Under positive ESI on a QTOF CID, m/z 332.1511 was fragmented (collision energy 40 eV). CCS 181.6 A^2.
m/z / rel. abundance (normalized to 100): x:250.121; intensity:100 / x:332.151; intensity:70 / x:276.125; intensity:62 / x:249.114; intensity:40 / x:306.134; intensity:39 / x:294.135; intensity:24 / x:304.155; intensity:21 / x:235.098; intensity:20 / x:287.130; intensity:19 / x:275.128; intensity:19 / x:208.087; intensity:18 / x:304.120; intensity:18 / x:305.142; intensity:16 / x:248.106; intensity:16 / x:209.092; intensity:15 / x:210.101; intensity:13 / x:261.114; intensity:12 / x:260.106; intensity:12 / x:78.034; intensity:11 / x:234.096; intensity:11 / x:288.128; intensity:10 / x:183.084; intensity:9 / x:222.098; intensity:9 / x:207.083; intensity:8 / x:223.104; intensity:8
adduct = [M+H]+
neutral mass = 331.1433
precursor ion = C19H18N5O+
fragments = 306.134 C17H16N5O+; 304.155 C18H18N5+; 294.135 C16H16N5O+; 276.125 C16H14N5+; 249.114 C15H13N4+
neutral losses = C2H2 (acetylene) to 306.134; CO (carbon monoxide) to 304.155
formula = C19H17N5O
rdbe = 14
groups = amide, pyridine, pyrazole, alkyne
smiles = n1(-c2ccccn2)nc(C)c2c(C(=O)NCC#C)cc(C3CC3)nc21
